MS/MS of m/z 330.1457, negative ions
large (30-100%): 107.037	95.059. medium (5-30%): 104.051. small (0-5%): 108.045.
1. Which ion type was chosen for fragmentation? [M-H]-
2. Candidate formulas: C17H21N3O4 (-0.7 ppm), C18H22FN3S (+3.4 ppm), C14H28ClF2NOS (-5.6 ppm), C11H23F2N3O6 (-7.6 ppm), C20H23ClFN (+8.1 ppm); 43 CHNOPSFCl formulas within 10 ppm
3. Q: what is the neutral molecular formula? C17H21N3O4
4. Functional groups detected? carboxylic acid, amide, methoxy, benzene ring, pyrazole
5. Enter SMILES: COc1cc(C(=O)O)ccc1NC(=O)CC(C)n1nc(C)cc1C
6. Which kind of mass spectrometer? Bruker timsTOF Pro 2
7. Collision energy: 60 eV
8. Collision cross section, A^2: 212.0
